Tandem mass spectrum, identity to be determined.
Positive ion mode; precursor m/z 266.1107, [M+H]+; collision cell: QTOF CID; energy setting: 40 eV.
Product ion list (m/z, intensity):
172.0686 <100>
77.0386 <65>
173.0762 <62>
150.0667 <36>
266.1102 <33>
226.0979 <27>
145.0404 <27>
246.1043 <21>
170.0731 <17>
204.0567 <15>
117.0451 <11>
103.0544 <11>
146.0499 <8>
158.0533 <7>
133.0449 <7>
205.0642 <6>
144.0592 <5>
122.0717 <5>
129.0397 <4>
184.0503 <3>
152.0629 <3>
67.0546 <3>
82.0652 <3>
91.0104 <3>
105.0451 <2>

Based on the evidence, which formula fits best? C13H13F2N3O. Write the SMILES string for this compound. FC(F)(Oc1ccccc1)c1nnc2n1CCCC2. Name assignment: 3-[difluoro(phenoxy)methyl]-5H,6H,7H,8H-[1,2,4]triazolo[4,3-a]pyridine.
